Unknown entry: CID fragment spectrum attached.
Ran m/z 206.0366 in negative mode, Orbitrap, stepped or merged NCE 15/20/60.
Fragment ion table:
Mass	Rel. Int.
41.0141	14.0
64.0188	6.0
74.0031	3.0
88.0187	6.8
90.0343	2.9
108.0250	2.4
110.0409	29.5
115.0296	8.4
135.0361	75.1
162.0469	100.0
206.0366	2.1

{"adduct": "[M-H]-", "formula": "C9H6FN3O2", "smiles": "O=C(O)c1cnn(-c2ccc(F)cc2)n1", "name": "2-(4-fluorophenyl)-2H-1,2,3-triazole-4-carboxylic acid"}
